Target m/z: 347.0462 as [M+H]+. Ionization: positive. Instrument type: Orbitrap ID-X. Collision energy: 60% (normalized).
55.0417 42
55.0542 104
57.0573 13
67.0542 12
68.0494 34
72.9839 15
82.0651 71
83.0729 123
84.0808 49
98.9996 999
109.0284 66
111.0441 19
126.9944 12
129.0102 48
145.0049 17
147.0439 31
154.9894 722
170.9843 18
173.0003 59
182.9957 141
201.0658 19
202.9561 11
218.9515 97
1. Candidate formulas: C13H15ClN2O5S (-0.3 ppm), C11H8F6N2O4 (+0.3 ppm), C11H9ClF2N6O3 (-1.0 ppm), C11H11FN4O6S (+1.7 ppm), C12H13ClFN4O3P (-2.5 ppm); 70 CHNOPSFCl formulas within 5 ppm
2. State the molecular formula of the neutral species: C13H15ClN2O5S
3. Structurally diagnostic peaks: 84.0808 = tetrahydropyridinium (piperidine type)
4. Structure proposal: NC(=O)C1CCCN(S(=O)(=O)c2ccc(C(=O)O)cc2Cl)C1
